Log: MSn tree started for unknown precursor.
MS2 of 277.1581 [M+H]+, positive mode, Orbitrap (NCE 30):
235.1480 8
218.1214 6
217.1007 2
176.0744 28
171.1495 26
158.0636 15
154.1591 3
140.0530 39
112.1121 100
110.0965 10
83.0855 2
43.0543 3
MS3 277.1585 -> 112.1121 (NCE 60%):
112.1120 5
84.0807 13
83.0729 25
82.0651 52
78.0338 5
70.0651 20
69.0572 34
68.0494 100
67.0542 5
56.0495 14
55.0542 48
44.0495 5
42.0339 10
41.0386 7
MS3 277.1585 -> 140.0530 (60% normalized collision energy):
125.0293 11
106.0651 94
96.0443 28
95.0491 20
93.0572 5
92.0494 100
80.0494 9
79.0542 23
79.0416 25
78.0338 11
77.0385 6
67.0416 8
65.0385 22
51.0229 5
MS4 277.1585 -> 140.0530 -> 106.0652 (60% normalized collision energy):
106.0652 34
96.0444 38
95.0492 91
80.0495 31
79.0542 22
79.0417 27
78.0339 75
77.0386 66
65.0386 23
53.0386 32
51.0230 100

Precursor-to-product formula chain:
C12H25N2O3S+ -(C5H11NO3S)-> C7H14N+
C12H25N2O3S+ -(C5H15NO3)-> C7H10NS+ -(H2S)-> C7H8N+
Molecular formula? C12H24N2O3S. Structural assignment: CCC1CN(S(=O)(=O)C(C)C)CCC1NC(C)=O.
